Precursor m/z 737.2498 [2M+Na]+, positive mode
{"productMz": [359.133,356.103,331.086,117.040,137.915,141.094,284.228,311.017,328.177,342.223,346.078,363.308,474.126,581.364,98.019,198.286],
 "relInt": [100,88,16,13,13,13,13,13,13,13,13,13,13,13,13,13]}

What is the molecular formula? C19H17F2N3O2. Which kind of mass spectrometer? Bruker timsTOF Pro 2. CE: 20/40/60 eV combined. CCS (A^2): 245.1.
